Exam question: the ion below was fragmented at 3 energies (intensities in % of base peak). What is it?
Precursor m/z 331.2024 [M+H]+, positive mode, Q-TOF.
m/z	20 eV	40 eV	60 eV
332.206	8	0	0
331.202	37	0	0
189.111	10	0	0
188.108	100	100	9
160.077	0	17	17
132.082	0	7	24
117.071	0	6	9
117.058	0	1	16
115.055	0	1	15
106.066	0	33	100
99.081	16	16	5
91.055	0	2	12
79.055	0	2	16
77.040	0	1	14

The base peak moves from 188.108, C12H14NO+, at the lowest energy to 106.066, C7H8N+, at the highest.
{"fragments": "188.108 C12H14NO+; 160.077 C10H10NO+; 132.082 C9H10N+; 117.058 C8H7N+; 106.066 C7H8N+; 99.081 C6H11O+; 91.055 C7H7+; 79.055 C6H7+", "formula": "C19H26N2O3", "smiles": "COCC1(C(=O)NCc2cccc(NC(=O)C3CCC3)c2)CCC1"}
